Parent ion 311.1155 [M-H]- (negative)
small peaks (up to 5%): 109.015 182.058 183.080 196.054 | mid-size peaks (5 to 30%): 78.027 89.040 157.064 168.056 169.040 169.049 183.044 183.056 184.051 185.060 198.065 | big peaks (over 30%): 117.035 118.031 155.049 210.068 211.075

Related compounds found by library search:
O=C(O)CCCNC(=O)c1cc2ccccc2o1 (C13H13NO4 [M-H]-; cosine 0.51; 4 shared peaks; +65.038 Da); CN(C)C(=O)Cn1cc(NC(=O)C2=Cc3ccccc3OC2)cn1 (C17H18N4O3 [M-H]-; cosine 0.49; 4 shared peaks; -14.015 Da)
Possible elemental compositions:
C16H16N4O3 (+1.7 ppm), C16H24O2S2 (+3.2 ppm), C11H25ClN4S2 (+6.0 ppm), C8H21ClN8OS (-6.3 ppm), C12H22ClFN2O4 (-7.8 ppm); 41 CHNOPSFCl formulas within 10 ppm
What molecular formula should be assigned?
C16H16N4O3
Key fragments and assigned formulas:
210.068 C12H8N3O-, 196.054 C11H6N3O-, 89.040 C7H5-
Which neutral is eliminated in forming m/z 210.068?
C4H7NO2
Functional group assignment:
amide; methoxy; benzene ring; pyrazole
Identify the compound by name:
N-[3-(3-methoxyphenyl)-1-methyl-1H-pyrazol-5-yl]-3-methyl-1,2-oxazole-5-carboxamide
Deduced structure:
COc1cccc(-c2cc(NC(=O)c3cc(C)no3)n(C)n2)c1
MS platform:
Bruker timsTOF Pro 2
CE:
60 eV
CCS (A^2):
183.1
